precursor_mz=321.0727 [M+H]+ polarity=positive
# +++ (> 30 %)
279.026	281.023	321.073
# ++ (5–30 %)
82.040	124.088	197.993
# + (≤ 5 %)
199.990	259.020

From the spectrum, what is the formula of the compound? C12H12ClF3N4O
Formula, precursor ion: C12H13ClF3N4O+
In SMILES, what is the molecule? CC(C)n1ncnc1Cn1cc(C(F)(F)F)cc(Cl)c1=O
MS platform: Bruker timsTOF Pro 2
CE: 20 eV
CCS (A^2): 166.3
